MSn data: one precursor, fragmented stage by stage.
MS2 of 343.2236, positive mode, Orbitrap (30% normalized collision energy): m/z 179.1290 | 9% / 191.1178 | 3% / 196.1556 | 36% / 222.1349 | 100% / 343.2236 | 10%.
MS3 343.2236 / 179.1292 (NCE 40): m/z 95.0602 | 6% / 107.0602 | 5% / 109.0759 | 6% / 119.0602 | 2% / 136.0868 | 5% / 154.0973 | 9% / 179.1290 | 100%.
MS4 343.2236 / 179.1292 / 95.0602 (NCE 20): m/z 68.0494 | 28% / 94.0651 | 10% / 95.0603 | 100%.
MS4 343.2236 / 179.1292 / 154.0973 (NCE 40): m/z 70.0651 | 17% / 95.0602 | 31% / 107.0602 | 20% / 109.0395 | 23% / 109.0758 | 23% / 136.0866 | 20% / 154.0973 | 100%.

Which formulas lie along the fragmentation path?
C18H27N6O+, minus C9H12N2O gives C9H15N4+, minus C4H8N2 gives C5H7N2+
Note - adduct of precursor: [M+H]+. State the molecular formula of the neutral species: C18H26N6O. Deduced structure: c1(C)cc(NC(=O)NCCNc2nc(C)cc(N(C)C)n2)ccc1C.
